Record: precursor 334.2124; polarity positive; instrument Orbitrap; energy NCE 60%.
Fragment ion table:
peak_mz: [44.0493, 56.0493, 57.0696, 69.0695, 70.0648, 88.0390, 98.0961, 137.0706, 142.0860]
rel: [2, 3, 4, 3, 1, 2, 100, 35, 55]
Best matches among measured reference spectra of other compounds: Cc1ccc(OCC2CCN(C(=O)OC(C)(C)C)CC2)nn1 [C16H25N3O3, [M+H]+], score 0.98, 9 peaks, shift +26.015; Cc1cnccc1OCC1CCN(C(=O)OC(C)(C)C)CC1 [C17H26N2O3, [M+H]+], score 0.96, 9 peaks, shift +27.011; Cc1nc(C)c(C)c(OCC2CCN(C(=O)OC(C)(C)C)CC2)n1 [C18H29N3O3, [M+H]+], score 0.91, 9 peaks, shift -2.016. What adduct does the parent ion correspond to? [M+H]+. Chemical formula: C18H27N3O3. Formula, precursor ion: C18H28N3O3+. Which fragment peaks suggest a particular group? 57.0696 = butyl cation. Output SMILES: CC(C)(C)OC(=O)N1CCC(COc2cc3c(nn2)CCC3)CC1.
